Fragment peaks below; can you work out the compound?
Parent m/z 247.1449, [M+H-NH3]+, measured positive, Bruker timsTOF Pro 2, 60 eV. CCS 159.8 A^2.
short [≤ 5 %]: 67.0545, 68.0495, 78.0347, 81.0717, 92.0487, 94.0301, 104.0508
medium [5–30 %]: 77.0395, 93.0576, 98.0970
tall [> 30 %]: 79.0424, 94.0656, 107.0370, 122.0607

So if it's [M+H-NH3]+, the molecule itself is 247.1449 + 16.0193 = 263.1642 Da.
Elemental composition C14H21N3O2 (+3.0 ppm, RDBE 6), picked from 8 formulas within 10 ppm.
Taking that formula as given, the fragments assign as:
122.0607 C7H8NO+, loss of C7H11NO
107.0370 C6H5NO+, loss of C8H14NO
98.0970 C6H12N+, loss of C8H7NO2
94.0656 C6H8N+, loss of C8H11NO2
93.0576 C6H7N+, loss of C8H12NO2
79.0424 C5H5N+, loss of C9H14NO2
77.0395 C6H5+, loss of C8H14N2O2
Spectrum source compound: CCc1[nH]ccc1C(=O)NC1(C(N)=O)CCCCC1, C14H21N3O2.
